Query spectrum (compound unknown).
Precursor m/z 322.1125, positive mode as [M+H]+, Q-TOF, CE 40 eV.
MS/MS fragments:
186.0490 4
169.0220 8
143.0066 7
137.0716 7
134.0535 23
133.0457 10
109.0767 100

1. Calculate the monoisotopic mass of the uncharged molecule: 321.1044
2. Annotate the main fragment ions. 169.0220 C9H7ClF+, 143.0066 C7H5ClF+, 137.0716 C7H9N2O+, 134.0535 C9H7F+, 133.0457 C9H6F+
3. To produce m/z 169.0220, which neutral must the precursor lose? C7H11N3O
4. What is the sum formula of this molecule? C16H17ClFN3O
5. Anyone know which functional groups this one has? amide; benzene ring; pyrazole; aryl fluoride; aryl chloride
6. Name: N-[(1R,2S)-2-(4-chloro-3-fluorophenyl)cyclopropyl]-2-(3,5-dimethyl-1H-pyrazol-4-yl)acetamide
7. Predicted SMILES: C1C(NC(=O)Cc2c(C)n[nH]c2C)C1c1ccc(Cl)c(F)c1
